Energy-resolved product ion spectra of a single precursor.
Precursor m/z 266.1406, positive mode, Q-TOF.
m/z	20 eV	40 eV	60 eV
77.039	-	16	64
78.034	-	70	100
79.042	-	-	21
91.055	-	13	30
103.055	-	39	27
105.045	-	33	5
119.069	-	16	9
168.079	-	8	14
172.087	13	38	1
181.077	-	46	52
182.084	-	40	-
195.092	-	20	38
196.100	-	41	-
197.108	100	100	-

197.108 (C13H13N2+) is most intense at low collision energy but is overtaken by 78.034 (C5H4N+) at high collision energy.
Ion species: [M+H]+
MS2 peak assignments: 197.108 C13H13N2+, 196.100 C13H12N2+, 195.092 C13H11N2+, 182.084 C12H10N2+, 181.077 C12H9N2+, 172.087 C10H10N3+, 105.045 C6H5N2+, 103.055 C8H7+
Which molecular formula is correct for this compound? C15H15N5
Best-matching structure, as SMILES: c1ccc(NCc2cccc(Cn3cncn3)c2)nc1
